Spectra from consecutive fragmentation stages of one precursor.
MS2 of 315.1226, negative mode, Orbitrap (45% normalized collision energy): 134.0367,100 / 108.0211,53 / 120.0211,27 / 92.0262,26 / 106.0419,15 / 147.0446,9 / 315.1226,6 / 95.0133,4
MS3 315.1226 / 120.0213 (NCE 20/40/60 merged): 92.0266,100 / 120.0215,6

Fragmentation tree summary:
C18H19O5-, minus C11H15O3 gives C7H4O2-
{"adduct": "[M-H]-", "formula": "C18H20O5", "class": "Linear 1,3-diarylpropanoids / Chalcones and dihydrochalcones", "np_class": "Shikimates and Phenylpropanoids > Flavonoids", "name": "Loureirin B", "smiles": "COc1cc(OC)c(CCC(=O)c2ccc(O)cc2)c(OC)c1"}
